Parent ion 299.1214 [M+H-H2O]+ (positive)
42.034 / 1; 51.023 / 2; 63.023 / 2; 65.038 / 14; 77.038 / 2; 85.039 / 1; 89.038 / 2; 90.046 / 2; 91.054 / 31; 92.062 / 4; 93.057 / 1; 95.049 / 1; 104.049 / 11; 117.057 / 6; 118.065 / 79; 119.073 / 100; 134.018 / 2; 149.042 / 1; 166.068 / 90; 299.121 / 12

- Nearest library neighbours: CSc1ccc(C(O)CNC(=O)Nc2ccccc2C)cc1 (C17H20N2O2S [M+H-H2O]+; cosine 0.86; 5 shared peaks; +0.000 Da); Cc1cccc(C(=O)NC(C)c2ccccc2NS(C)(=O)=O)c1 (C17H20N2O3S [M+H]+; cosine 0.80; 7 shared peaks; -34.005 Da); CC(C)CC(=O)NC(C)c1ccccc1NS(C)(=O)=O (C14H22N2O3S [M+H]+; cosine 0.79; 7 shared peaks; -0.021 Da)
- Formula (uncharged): C17H20N2O2S
- Are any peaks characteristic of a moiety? 91.054 = benzyl/tropylium; 77.038 = phenyl
- Total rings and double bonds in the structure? 9
- Structure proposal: CSc1ccc(C(O)CNC(=O)NCc2ccccc2)cc1
- Instrument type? Orbitrap ID-X, MSn scans merged into one pseudo-MS2
- Collision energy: NCE 15/20/40/60 merged
